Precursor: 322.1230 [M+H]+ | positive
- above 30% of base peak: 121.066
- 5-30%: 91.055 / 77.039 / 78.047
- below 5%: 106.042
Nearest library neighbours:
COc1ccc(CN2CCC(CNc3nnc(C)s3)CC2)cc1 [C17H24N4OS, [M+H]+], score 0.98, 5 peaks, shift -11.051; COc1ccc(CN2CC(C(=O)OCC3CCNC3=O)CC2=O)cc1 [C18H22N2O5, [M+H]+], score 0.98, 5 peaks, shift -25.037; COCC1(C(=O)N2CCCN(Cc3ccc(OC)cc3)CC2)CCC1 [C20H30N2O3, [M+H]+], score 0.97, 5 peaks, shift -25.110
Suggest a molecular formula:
C15H19N3O3S
What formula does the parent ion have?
C15H20N3O3S+
Peak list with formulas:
121.066 C8H9O+; 91.055 C7H7+; 77.039 C6H5+
Motif-indicating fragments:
121.066 = methoxybenzyl, 91.055 = benzyl/tropylium, 77.039 = phenyl
Give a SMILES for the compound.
COc1ccc(CNS(=O)(=O)c2cn3c(n2)CCCC3)cc1
Instrument:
Bruker timsTOF Pro 2
Which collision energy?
60 eV
CCS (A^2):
167.2
